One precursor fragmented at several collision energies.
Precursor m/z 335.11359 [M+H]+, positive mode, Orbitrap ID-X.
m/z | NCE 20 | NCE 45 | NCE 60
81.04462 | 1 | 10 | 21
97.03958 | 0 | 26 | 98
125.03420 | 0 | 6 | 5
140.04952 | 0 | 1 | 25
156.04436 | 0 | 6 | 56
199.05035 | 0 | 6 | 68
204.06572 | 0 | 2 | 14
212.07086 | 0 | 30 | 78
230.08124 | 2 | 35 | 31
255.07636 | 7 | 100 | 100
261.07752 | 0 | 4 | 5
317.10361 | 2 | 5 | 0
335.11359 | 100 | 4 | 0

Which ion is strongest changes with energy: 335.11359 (C18H15N4O3+) at the low end, 255.07636 (C14H11N2O3+) at the high end.
Fragments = 255.07636 C14H11N2O3+; 212.07086 C13H10NO2+; 199.05035 C11H7N2O2+; 156.04436 C10H6NO+; 140.04952 C10H6N+; 81.04462 C4H5N2+
Formula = C18H14N4O3
Smiles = O=C(Nc1cccc(-c2ccc3c(c2)OCCO3)n1)c1cnccn1
